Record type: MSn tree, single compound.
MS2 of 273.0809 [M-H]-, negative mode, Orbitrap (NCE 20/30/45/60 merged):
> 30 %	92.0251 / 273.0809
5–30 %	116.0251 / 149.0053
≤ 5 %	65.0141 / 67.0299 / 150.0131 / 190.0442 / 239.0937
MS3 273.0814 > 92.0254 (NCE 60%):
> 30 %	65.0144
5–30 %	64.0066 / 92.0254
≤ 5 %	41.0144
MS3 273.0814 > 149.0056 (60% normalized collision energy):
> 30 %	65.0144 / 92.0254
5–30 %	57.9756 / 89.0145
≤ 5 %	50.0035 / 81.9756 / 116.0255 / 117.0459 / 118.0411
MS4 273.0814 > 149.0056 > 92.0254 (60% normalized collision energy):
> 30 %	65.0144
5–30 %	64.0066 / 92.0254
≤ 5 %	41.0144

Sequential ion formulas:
C13H13N4OS- -(C7H10NO)-> C6H3N3S-
Elemental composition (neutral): C13H14N4OS. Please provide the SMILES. C=CCN(C(=O)c1csc(-c2cnc[nH]2)n1)C1CC1.
